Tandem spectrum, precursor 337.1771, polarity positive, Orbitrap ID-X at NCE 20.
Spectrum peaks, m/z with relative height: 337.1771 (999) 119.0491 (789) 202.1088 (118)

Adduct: [M+H]+
Formulas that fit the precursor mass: C18H20N6O (-0.1 ppm), C23H22F2 (+2.6 ppm), C15H21FN6O2 (-3.5 ppm); 20 CHNOPSFCl formulas within 5 ppm
Which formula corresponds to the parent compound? C18H20N6O
Best-matching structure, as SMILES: C1CN(c2ncnc3nc[nH]c23)CCC1NC(=O)c1ccccc1C
